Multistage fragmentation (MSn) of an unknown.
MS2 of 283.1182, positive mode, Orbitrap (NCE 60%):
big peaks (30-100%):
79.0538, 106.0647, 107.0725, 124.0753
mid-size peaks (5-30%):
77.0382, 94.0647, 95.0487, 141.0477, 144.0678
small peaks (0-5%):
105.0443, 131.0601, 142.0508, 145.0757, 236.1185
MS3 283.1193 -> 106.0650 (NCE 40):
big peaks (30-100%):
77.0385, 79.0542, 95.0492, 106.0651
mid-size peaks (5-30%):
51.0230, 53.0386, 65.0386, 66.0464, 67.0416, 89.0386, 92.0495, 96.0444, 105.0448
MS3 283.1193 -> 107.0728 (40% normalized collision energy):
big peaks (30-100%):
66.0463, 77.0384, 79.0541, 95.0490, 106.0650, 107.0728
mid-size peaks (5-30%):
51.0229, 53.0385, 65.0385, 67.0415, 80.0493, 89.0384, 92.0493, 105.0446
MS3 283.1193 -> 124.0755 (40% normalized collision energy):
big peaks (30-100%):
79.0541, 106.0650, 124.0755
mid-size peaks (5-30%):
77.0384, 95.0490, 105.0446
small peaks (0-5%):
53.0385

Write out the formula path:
C15H15N4O2+ -(C8H7N3O2)-> C7H8N+
C15H15N4O2+ -(C8H6N3O2)-> C7H9N+
Adduct: [M+H]+
Formula: C15H14N4O2
Smiles: Cc1cccc(Cn2nc(C)c3c([N+](=O)[O-])cccc32)n1
Name: 3-methyl-1-((6-methylpyridin-2-yl)methyl)-4-nitro-1H-indazole
